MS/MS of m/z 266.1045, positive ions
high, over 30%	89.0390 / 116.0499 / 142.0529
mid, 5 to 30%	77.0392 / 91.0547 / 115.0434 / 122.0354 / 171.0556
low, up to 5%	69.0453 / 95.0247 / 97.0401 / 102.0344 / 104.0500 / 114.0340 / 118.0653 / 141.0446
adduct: [M+H]+
formula: C14H11N5O
fragments: 171.0556 C10H7N2O+, 142.0529 C9H6N2+, 122.0354 C5H4N3O+, 77.0392 C6H5+
diagnostic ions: 77.0392 = phenyl
groups: amide; benzene ring; pyrazole
name: 1-phenyl-N-(pyrazin-2-yl)-1H-pyrazole-3-carboxamide
smiles: O=C(Nc1cnccn1)c1ccn(-c2ccccc2)n1
instrument: Bruker timsTOF Pro 2
collision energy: 60 eV
ccs: 168.5
